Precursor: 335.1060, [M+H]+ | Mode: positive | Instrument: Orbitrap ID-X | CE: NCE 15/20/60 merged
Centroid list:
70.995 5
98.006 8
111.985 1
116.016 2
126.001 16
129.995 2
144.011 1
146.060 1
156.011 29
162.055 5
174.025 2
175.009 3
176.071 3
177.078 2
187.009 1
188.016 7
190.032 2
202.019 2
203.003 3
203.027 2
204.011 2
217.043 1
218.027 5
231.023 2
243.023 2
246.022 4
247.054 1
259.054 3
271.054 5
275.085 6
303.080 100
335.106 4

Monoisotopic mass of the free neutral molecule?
334.0987
Proposed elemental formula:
C16H18N2O4S
How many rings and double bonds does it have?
9
What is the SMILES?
COCc1ncsc1C(=O)N1CC(C)Oc2ccc(OC)cc21
